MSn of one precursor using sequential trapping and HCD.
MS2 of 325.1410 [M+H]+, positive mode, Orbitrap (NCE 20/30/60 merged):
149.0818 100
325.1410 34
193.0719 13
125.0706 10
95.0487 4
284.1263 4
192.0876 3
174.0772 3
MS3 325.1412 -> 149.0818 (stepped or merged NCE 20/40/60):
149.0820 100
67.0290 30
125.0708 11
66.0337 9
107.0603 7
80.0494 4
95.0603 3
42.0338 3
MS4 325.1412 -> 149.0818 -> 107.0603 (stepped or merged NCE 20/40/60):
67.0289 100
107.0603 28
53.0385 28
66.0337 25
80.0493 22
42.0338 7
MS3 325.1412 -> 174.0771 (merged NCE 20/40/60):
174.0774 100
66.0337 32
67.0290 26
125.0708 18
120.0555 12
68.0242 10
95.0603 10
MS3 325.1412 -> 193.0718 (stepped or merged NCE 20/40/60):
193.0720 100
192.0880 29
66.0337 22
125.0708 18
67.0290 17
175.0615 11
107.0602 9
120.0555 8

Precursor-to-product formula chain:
C16H17N6O2+ -(C9H8N2O2)-> C7H9N4+ -(CH2N2)-> C6H7N2+
C16H17N6O2+ -(C8H9NO2)-> C8H8N5+
Question: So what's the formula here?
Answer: C16H16N6O2
Question: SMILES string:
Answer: COc1cccc(C=NNC(=O)c2nc3nc(C)cc(C)n3n2)c1
Question: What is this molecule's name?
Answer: N'-(3-methoxybenzylidene)-5,7-dimethyl[1,2,4]triazolo[1,5-a]pyrimidine-2-carbohydrazide
